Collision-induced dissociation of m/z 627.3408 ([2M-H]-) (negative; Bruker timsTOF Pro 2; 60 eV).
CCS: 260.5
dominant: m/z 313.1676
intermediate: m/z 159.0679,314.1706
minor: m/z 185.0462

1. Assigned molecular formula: C17H22N4O2
2. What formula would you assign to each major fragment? 313.1676 C17H21N4O2-; 159.0679 C8H7N4-
3. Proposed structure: CCC1CC(CC(=O)Nc2cccc(-c3nnc[nH]3)c2)CCO1
